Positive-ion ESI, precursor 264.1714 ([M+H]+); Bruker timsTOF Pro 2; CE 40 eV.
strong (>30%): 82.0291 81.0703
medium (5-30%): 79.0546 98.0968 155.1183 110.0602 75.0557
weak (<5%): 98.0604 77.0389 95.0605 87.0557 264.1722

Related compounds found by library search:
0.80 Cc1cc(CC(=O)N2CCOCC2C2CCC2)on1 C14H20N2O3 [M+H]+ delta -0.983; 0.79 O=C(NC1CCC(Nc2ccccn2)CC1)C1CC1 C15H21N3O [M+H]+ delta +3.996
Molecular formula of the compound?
C14H21N3O2
Structural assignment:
CCc1nocc1CN(C)C(=O)NC1CC2CC2C1
